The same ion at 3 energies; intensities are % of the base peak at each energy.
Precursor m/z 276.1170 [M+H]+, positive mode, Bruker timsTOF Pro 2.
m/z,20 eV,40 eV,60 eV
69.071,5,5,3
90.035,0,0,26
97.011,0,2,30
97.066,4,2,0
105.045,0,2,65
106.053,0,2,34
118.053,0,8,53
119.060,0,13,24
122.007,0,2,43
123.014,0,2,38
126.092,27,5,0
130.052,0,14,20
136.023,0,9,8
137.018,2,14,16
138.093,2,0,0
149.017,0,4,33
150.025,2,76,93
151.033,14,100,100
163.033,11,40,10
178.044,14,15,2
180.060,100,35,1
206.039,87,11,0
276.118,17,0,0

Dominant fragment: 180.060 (C8H10N3S+) at low energy, 151.033 (C7H7N2S+) at high energy.
1. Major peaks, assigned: 206.039 C9H8N3OS+, 180.060 C8H10N3S+, 178.044 C8H8N3S+, 163.033 C8H7N2S+, 151.033 C7H7N2S+, 150.025 C7H6N2S+, 149.017 C7H5N2S+, 137.018 C6H5N2S+
2. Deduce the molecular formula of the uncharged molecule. C14H17N3OS
3. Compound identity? 2-amino-6-(2-cyclopropylpropanoyl)-4H,5H,6H,7H-thieno[2,3-c]pyridine-3-carbonitrile
4. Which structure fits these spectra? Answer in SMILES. N#Cc1c(N)sc2c1CCN(C(=O)C(C)C1CC1)C2
